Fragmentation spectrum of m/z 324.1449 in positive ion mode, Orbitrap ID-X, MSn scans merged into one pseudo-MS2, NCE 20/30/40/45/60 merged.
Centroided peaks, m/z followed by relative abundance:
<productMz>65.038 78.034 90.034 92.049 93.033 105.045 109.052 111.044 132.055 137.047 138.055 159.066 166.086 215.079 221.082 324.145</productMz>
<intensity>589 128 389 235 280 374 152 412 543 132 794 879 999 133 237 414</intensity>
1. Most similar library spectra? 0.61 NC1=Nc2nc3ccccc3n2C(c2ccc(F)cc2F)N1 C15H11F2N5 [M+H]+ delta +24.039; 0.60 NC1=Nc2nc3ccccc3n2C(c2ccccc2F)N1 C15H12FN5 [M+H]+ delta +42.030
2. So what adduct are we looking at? [M+H]+
3. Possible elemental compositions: C13H22FNO7 (-1.3 ppm), C9H18F5N5O2 (-1.4 ppm), C17H17N5O2 (-1.9 ppm), C16H21NO6 (+2.3 ppm), C11H23Cl2N7 (-4.9 ppm); 18 CHNOPSFCl formulas within 5 ppm
4. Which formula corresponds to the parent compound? C17H17N5O2
5. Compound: 4-(2-amino-1,4-dihydro[1,3,5]triazino[1,2-a]benzimidazol-4-yl)-2-ethoxyphenol
6. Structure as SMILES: CCOc1cc(C2N=C(N)Nc3nc4ccccc4n32)ccc1O
